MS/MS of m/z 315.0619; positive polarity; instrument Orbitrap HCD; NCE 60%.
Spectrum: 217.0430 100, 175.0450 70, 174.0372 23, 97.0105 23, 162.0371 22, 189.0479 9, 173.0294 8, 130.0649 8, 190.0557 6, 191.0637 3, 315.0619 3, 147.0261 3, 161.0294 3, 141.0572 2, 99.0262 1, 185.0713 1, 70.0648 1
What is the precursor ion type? [M+H]+
Neutral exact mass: 314.0548
The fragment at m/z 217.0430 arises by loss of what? C5H6S
Which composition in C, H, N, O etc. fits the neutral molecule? C16H14N2OS2
What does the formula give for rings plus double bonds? 11
What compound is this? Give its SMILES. O=C(Cc1ccsc1)NCc1ccnc(-c2cccs2)c1
